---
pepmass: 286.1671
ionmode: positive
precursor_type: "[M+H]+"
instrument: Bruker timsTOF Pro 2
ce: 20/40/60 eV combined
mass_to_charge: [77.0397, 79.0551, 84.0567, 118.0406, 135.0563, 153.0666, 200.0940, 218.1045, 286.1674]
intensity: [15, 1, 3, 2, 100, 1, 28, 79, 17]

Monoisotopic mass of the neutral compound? 285.1590. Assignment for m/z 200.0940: C10H10N5+. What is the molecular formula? C15H19N5O. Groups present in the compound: amide, pyrazole. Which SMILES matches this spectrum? n1[nH]c(C2CC2)cc1C(=O)Nc1ccnn1C1CCCC1.
